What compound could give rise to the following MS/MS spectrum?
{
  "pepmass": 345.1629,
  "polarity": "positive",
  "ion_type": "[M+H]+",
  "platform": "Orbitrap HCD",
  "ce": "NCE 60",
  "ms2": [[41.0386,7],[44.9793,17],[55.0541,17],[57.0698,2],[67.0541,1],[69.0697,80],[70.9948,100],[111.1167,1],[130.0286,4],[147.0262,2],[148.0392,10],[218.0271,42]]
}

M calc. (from [M+H]+): 345.1629 - 1.0073 = 344.1556 Da
Mass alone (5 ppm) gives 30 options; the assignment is C19H24N2O2S, error -0.7 ppm, RDBE 9.
Consistent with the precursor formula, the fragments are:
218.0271 C11H8NO2S+, loss of C8H17N
69.0697 C5H9+, loss of C14H16N2O2S
55.0541 C4H7+, loss of C15H18N2O2S
41.0386 C3H5+, loss of C16H20N2O2S
Our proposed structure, CC1(C)CCCCC1NCc1csc(-c2cccc(C(=O)O)c2)n1, matches the formula C19H24N2O2S.
